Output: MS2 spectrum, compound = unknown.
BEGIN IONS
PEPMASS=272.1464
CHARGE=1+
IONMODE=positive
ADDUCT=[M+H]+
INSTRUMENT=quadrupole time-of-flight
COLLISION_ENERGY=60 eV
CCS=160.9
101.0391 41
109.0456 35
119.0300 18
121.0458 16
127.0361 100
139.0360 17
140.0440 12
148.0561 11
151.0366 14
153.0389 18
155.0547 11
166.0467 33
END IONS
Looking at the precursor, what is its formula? C14H20F2NO2+. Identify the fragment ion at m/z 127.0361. C7H5F2+. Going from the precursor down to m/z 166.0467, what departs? C5H14O2. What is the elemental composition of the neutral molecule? C14H19F2NO2. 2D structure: CCC(O)CN1CCOC(c2ccc(F)cc2F)C1.
